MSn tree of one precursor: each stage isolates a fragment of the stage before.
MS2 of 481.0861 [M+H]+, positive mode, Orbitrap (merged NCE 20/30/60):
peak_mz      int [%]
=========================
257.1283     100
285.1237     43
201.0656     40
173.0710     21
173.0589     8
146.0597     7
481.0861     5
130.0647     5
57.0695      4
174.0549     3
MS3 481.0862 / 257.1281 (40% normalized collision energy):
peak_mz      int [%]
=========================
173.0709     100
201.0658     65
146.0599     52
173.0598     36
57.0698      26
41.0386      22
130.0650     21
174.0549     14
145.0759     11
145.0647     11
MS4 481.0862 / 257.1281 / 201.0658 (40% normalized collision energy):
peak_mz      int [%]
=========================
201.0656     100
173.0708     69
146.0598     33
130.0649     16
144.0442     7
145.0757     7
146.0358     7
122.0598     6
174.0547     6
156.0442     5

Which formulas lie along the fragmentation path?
C23H22BrN4O3+, minus C8H5BrN2O gives C15H17N2O2+, minus C4H8 gives C11H9N2O2+
formula: C23H21BrN4O3
smiles: CCCCOc1ccc(-c2ccc(=O)n(Cc3nc(-c4ccccc4Br)no3)n2)cc1
name: 2-{[3-(2-BROMOPHENYL)-1,2,4-OXADIAZOL-5-YL]METHYL}-6-(4-BUTOXYPHENYL)-2,3-DIHYDROPYRIDAZIN-3-ONE
